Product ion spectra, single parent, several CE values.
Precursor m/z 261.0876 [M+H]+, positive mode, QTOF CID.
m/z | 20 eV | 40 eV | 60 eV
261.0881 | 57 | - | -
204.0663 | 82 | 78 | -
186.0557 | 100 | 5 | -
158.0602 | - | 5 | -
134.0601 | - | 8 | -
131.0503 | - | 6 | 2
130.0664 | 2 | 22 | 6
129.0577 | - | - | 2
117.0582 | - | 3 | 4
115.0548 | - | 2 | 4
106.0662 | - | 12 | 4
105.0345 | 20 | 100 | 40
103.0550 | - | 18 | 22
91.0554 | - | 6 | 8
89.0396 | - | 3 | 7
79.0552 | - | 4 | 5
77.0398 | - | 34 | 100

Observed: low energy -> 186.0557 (C11H8NO2+) base peak; high energy -> 77.0398 (C6H5+) base peak.
FORMULA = C13H12N2O4
SMILES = c1cccc(-c2onc(C)c2C(=O)OCC(N)=O)c1
